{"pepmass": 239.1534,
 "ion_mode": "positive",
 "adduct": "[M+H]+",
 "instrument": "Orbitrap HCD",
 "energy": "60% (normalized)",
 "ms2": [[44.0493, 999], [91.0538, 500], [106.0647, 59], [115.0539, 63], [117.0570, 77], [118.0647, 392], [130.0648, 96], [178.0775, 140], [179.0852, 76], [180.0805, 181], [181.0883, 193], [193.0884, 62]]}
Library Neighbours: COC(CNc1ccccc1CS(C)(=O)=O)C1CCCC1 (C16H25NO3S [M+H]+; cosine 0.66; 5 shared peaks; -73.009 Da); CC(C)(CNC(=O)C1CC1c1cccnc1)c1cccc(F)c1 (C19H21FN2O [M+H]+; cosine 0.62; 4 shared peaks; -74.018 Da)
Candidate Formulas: C8H22N4O2S (-0.9 ppm), C6H16F2N8 (-2.0 ppm), C16H18N2 (-3.7 ppm)
Formula: C16H18N2
Fragments: 118.0647 C8H8N+; 91.0538 C7H7+; 44.0493 C2H6N+
Diagnostic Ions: 91.0538 = benzyl/tropylium
Smiles: CN1Cc2c(N)cccc2C(c2ccccc2)C1
Name: Nomifensine
